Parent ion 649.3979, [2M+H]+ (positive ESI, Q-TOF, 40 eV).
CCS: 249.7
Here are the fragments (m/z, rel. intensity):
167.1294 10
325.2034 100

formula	C19H24N4O
smiles	n1nc(CNC(=O)C2CCCc3ccccc32)n2c1CCCCC2
